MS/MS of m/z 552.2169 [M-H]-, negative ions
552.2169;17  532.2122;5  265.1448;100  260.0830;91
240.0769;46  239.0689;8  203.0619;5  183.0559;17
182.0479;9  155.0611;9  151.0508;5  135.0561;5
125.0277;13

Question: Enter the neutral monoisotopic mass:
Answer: 553.2238
Question: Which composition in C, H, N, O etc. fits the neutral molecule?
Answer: C30H28FN7O3
Question: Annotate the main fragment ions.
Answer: 532.2122 C30H26N7O3-, 265.1448 C16H17N4-, 260.0830 C16H10N3O-, 240.0769 C13H10N3O2-, 183.0559 C11H7N2O-, 151.0508 C7H7N2O2-, 135.0561 C7H7N2O-
Question: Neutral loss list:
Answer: FH (hydrogen fluoride) to 532.2122
Question: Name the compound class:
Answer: Organic oxygen compounds > Organooxygen compounds > Ethers
Question: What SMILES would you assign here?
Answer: CNC(=O)c1cc(Oc2ccc(NC(=O)Nc3cc(C(C)(C)C)nn3-c3ccc4ncccc4c3)c(F)c2)ccn1
Question: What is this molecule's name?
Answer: Rebastinib
Question: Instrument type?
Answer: Orbitrap ID-X
Question: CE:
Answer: merged NCE 20/30/60
